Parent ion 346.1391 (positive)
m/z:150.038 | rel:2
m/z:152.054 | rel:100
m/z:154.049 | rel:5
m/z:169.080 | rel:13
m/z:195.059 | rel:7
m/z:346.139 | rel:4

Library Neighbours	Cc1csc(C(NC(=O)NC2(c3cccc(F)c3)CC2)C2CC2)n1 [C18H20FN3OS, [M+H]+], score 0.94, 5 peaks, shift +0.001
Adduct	[M+H]+
Formula	C18H20FN3OS
Fragments	195.059 C9H11N2OS+
Groups	urea, benzene ring, thiazole, aryl fluoride
Smiles	Cc1csc(C(NC(=O)NC2(c3ccccc3F)CC2)C2CC2)n1
Instrument	Bruker timsTOF Pro 2
Collision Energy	20 eV
Ccs	177.0
